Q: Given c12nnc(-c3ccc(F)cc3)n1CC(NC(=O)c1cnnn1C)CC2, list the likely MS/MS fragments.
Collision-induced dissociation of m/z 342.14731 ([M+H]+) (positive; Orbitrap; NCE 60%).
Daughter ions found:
259.09921: 0.21; 216.09328: 1.00; 190.07744: 0.20; 177.06964: 0.24; 166.08374: 0.26; 122.03976: 0.57; 96.04391: 0.14; 95.06007: 0.17; 82.02835: 0.77; 68.04912: 0.35; 56.04923: 0.14; 55.05394: 0.14
